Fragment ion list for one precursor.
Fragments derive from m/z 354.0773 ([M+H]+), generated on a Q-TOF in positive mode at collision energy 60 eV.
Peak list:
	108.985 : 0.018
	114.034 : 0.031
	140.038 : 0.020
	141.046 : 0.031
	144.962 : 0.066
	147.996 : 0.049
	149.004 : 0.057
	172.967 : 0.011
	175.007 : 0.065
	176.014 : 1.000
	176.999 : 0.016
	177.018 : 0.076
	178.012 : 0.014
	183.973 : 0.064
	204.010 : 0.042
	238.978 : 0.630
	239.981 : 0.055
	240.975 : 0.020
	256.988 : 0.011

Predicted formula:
C16H17Cl2N3O2
2D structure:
CC1(NC(=O)c2ccn(-c3ccc(Cl)c(Cl)c3)n2)CCOCC1
